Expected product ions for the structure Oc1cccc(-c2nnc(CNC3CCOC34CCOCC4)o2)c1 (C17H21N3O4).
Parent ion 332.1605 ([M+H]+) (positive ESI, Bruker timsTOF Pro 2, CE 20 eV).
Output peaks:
s (above 30% of base peak): m/z 163.051	170.118	192.078
m (5-30%): m/z 97.065	126.091	141.091	302.150	314.151	332.161
w (below 5%): m/z 152.109	175.051
